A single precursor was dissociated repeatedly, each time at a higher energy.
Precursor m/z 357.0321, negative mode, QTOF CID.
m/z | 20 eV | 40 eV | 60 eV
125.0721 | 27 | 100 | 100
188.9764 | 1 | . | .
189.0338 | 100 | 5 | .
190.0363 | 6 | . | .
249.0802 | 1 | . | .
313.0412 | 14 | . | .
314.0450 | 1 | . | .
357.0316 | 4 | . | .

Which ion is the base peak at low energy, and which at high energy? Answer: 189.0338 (C6H9N2O3S-) and 125.0721 (C6H9N2O-), respectively.
ADDUCT: [M-H]-
FORMULA: C14H15ClN2O5S
SMILES: Cc1c(C(=O)O)cc(Cl)cc1S(=O)(=O)N1CC(=O)N(C2CC2)C1
